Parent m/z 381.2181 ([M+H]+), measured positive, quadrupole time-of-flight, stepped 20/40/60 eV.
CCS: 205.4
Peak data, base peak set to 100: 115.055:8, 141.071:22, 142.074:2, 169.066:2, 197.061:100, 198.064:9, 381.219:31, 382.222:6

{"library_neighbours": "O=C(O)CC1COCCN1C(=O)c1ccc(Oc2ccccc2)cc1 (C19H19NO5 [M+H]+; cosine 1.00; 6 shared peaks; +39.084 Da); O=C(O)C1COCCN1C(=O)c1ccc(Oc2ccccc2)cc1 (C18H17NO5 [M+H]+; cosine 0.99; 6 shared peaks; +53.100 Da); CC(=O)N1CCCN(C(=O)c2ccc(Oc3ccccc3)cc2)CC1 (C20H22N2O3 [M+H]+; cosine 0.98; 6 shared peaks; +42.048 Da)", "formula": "C23H28N2O3", "fragments": "197.061 C13H9O2+; 141.071 C11H9+", "smiles": "O=C(c1ccc(Oc2ccccc2)cc1)N1CCN(CC2CCOCC2)CC1"}
